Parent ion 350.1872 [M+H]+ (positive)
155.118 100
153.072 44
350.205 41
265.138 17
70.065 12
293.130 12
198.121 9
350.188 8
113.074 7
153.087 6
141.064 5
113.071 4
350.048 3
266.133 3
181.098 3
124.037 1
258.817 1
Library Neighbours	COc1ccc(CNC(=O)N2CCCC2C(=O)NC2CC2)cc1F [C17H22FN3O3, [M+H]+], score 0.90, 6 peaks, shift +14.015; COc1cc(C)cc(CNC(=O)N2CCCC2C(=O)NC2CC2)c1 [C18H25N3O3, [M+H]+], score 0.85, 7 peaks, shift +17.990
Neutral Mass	349.1802
Candidate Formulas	C14H23N9S (+0.6 ppm), C18H24FN3O3 (-0.7 ppm), C14H28N3O5P (+9.4 ppm); 38 CHNOPSFCl formulas within 10 ppm
Formula	C18H24FN3O3
Fragments	293.130 C15H18FN2O3+; 155.118 C8H15N2O+; 153.072 C9H10FO+; 141.064 C6H9N2O2+; 113.071 C5H9N2O+; 70.065 C4H8N+
Diagnostic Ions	70.065 = pyrrolinium (proline/pyrrolidine immonium)
Groups	amide; methoxy; urea; benzene ring; pyrrolidine; aryl fluoride
Smiles	COc1cccc(F)c1C(C)NC(=O)N1CCCC1C(=O)NC1CC1
Instrument	Bruker timsTOF Pro 2
Collision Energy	20 eV
Ccs	187.3
